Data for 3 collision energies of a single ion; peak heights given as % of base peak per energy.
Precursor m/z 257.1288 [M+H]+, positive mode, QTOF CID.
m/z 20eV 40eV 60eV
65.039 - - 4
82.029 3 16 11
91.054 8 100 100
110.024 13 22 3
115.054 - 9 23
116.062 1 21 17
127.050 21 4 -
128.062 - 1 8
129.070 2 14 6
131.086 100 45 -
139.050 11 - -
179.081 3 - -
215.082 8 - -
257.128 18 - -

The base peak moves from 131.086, C10H11+, at the lowest energy to 91.054, C7H7+, at the highest.
1. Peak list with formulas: 139.050 C6H7N2O2+, 131.086 C10H11+, 129.070 C10H9+, 127.050 C5H7N2O2+, 116.062 C9H8+, 115.054 C9H7+, 110.024 C5H4NO2+, 91.054 C7H7+
2. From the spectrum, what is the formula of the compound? C15H16N2O2
3. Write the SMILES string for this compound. Cc1cc(C(=O)NC(c2ccccc2)C2CC2)on1
